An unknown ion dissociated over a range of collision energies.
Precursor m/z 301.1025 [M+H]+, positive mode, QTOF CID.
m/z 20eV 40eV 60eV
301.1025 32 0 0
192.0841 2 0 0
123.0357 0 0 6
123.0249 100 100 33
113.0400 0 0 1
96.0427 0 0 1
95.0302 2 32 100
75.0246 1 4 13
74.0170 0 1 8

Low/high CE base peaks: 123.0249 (C7H4FO+) / 95.0302 (C6H4F+).
{"fragments": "123.0249 C7H4FO+, 95.0302 C6H4F+", "formula": "C13H17FN2O3S", "name": "N-ethyl-1-(4-fluorobenzoyl)pyrrolidine-3-sulfonamide", "smiles": "CCNS(=O)(=O)C1CCN(C(=O)c2ccc(F)cc2)C1"}
